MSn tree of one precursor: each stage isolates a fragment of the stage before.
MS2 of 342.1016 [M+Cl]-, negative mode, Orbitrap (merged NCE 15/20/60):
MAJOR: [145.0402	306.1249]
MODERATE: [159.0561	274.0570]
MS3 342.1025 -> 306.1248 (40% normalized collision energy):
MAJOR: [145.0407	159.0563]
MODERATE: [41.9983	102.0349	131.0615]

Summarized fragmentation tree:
C18H17ClN3O2- -(ClH)-> C18H16N3O2-
Formula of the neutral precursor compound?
C18H17N3O2
Connectivity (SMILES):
c12ccccc1ncn(CC(=O)Nc1cc(C)ccc1C)c2=O
Compound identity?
N-(2,5-dimethylphenyl)-2-(4-oxo-3(4H)-quinazolinyl)acetamide
